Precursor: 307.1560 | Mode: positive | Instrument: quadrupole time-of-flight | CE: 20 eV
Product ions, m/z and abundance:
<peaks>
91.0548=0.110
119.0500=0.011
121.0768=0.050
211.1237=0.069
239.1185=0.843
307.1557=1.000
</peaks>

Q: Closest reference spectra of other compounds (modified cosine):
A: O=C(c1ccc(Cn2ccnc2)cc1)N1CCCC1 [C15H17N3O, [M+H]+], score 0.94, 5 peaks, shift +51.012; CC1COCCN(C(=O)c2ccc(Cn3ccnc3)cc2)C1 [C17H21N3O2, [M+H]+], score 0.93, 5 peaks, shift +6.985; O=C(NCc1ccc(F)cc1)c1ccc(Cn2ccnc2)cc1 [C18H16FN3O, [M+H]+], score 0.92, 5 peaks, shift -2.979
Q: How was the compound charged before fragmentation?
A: [M+H]+
Q: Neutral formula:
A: C18H18N4O
Q: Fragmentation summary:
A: 239.1185 C15H15N2O+, 211.1237 C14H15N2+, 91.0548 C7H7+
Q: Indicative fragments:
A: 91.0548 = benzyl/tropylium
Q: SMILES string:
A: CC(NC(=O)c1ccc(Cn2cccn2)cc1)c1ccncc1
Q: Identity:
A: 4-[(1H-pyrazol-1-yl)methyl]-N-[1-(pyridin-4-yl)ethyl]benzamide
